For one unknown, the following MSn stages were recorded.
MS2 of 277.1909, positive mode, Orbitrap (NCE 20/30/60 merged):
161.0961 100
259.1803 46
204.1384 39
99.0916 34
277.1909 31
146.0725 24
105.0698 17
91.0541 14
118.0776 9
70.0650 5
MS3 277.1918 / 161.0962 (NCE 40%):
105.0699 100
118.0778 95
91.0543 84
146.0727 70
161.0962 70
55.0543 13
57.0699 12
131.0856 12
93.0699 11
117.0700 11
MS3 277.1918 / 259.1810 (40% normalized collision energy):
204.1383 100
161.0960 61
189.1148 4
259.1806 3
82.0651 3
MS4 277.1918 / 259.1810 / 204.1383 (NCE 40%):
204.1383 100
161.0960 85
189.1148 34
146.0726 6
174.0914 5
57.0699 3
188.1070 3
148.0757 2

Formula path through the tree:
C16H25N2O2+, minus C5H12N2O gives C11H13O+
C16H25N2O2+, minus H2O gives C16H23N2O+, minus C3H5N gives C13H18NO+
1. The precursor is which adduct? [M+H]+
2. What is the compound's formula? C16H24N2O2
3. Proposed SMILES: C(C)(C)(C)c1ccc(C(=O)N2CCNCC(O)C2)cc1
